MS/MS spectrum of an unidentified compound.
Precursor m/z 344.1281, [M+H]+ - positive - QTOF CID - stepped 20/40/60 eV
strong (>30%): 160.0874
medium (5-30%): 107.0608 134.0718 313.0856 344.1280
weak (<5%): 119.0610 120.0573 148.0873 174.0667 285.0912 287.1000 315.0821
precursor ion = C17H19ClN5O+
neutral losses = CH5N (methylamine) to 313.0856
formula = C17H18ClN5O
rdbe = 11
smiles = CNC(=O)c1cc(Cl)ccc1NCc1cn2c(C)cc(C)nc2n1
